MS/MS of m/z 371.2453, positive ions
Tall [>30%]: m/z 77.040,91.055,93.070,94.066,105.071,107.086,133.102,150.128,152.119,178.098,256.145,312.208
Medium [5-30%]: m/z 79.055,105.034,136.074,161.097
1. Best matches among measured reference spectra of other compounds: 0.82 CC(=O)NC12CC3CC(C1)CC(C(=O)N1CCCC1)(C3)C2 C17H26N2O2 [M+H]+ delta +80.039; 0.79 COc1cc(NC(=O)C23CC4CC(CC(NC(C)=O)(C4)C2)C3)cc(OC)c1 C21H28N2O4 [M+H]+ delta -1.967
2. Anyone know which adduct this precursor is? [M+H]+
3. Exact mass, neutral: 370.2369
4. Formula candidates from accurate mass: C16H33F3N4S (+0.6 ppm), C21H30N4O2 (+3.1 ppm), C26H30N2 (-7.8 ppm); 35 CHNOPSFCl formulas within 10 ppm
5. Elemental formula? C21H30N4O2
6. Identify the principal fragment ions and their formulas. 312.208 C19H26N3O+; 178.098 C9H12N3O+; 152.119 C8H14N3+; 150.128 C10H16N+; 133.102 C10H13+
7. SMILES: CC(=O)NC12CC3CC(C1)CC(C(=O)Nc1cnc(C(C)(C)C)nc1)(C3)C2
8. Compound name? N-(2-tert-butylpyrimidin-5-yl)-3-acetamidoadamantane-1-carboxamide
9. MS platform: Bruker timsTOF Pro 2
10. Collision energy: 60 eV
11. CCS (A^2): 203.2
